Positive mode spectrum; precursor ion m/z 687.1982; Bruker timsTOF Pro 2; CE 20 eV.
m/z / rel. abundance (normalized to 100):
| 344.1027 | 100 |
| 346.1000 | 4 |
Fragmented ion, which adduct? [2M+H]+. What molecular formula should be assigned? C15H14ClN7O. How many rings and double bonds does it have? 12.
